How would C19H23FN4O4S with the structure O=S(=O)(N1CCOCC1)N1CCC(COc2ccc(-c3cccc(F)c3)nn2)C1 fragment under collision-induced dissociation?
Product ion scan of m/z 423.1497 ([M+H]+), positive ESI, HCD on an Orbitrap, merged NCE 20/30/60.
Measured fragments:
56.0495 -> 0.17 C3H6N+ | 82.0651 -> 0.17 C5H8N+ | 84.0443 -> 0.65 C4H6NO+ | 86.0600 -> 0.20 C4H8NO+ | 179.0483 -> 0.68 C5H11N2O3S+ | 233.0953 -> 1.00 C9H17N2O3S+ | 336.0807 -> 0.17 C15H15FN3O3S+ | 423.1485 -> 0.20 C19H24FN4O4S+
